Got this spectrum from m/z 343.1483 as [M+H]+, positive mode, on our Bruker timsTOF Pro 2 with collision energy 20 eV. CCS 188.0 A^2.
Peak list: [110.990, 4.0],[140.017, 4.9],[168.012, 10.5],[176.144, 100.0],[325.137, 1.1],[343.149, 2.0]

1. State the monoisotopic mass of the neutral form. 342.1402
2. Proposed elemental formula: C19H22N2O2S
3. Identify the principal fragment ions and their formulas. 176.144 C12H18N+, 168.012 C7H6NO2S+, 140.017 C6H6NOS+, 110.990 C5H3OS+
4. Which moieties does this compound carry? amide; benzene ring; piperidine; thiophene
5. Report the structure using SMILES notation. O=C(NCC(=O)N1CCC(Cc2ccccc2)CC1)c1cccs1
6. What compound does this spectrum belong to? N-[2-(4-benzylpiperidin-1-yl)-2-oxoethyl]thiophene-2-carboxamide
